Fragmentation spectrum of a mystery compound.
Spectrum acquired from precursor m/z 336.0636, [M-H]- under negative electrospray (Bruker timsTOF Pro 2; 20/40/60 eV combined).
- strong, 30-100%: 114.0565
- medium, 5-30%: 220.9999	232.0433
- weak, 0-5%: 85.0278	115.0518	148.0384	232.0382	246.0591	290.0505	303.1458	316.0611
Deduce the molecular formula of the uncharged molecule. C12H14F3N3O3S. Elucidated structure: Cc1csc(C(NC(=O)N2CCC(C(=O)O)C2)C(F)(F)F)n1. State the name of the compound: 1-{[2,2,2-trifluoro-1-(4-methyl-1,3-thiazol-2-yl)ethyl]carbamoyl}pyrrolidine-3-carboxylic acid.
